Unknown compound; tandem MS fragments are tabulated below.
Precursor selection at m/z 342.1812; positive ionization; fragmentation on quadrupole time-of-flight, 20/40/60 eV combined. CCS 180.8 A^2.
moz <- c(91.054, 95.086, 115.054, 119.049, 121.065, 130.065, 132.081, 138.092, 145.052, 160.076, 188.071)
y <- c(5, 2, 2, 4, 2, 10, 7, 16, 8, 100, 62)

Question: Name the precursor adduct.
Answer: [M+H]+
Question: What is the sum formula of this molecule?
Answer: C19H23N3O3
Question: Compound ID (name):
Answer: rac-N-[(3aR,7aS)-2-oxo-octahydro-1H-indol-3a-yl]-2-(1-oxo-1,2,3,4-tetrahydroisoquinolin-2-yl)acetamide
Question: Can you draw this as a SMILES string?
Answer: O=C1CC2(NC(=O)CN3CCc4ccccc4C3=O)CCCCC2N1
